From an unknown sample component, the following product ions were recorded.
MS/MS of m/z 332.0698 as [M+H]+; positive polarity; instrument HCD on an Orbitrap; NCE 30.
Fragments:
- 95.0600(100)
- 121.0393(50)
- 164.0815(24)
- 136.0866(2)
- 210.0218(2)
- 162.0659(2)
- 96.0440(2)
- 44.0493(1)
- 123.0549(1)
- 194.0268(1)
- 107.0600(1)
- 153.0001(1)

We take [M+H]+, so the intact neutral weighs 332.0698 - 1.0073 = 331.0625 Da.
Formula: C15H13N3O4S, -0.5 ppm, RDBE 11 (one of 42 candidates at 5 ppm).
Main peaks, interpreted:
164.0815 C8H10N3O+, loss of C7H4O3S
121.0393 C6H5N2O+, loss of C9H9NO3S
95.0600 C5H7N2+, loss of C10H7NO4S
What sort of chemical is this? Organoheterocyclic compounds > Benzothiazines
Thus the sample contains piroxicam (C15H13N3O4S), drawn as CN1C(C(=O)Nc2ccccn2)=C(O)c2ccccc2S1(=O)=O.
